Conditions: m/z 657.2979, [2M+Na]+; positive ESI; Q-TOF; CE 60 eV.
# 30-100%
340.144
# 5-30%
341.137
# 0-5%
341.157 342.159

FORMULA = C17H20FN3O2
RDBE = 9
